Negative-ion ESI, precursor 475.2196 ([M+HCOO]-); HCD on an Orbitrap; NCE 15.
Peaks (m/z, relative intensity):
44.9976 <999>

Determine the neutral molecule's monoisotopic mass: 430.2216
What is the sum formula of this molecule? C22H30N4O5
Molecule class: Oxadiazoles
Canonical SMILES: CCOc1ccc(-c2noc(N3CCC(C(=O)NCC4CCCO4)CC3)n2)cc1OC
What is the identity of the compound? 1-[3-(4-ETHOXY-3-METHOXYPHENYL)-1,2,4-OXADIAZOL-5-YL]-N-[(OXOLAN-2-YL)METHYL]PIPERIDINE-4-CARBOXAMIDE
